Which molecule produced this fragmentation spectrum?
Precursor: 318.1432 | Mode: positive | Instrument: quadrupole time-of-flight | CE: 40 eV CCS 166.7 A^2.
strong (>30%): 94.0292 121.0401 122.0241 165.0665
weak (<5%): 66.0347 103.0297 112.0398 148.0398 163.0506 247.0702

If [M+H]+ is correct, the neutral compound is 318.1432 - 1.0073 = 317.1359 Da.
Mass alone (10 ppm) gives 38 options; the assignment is C14H18F3N3O2, error +2.6 ppm, RDBE 6.
Working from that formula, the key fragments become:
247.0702 C10H10F3N2O2+, loss of C4H9N
165.0665 C8H9N2O2+, loss of C6H10F3N
148.0398 C8H6NO2+, loss of C6H13F3N2
122.0241 C6H4NO2+, loss of C8H15F3N2
121.0401 C6H5N2O+, loss of C8H14F3NO
94.0292 C5H4NO+, loss of C9H15F3N2O
Pieces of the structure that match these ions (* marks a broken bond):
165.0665 *CCN(*)C(=O)c1cccc(=O)[nH]1
122.0241 *C(=O)c1cccc(=O)[nH]1
94.0292 *c1cccc(=O)[nH]1
Best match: CC1(C)CN(CC(F)(F)F)CCN1C(=O)c1cccc(=O)[nH]1 [C14H18F3N3O2]
